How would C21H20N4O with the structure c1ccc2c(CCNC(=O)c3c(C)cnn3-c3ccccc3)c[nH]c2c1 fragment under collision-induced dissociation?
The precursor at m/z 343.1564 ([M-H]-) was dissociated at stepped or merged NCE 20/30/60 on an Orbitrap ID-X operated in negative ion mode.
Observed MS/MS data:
>30%:
41.998, 157.076, 200.081, 343.154
5-30%:
64.019, 92.050, 159.091
<5%:
116.050
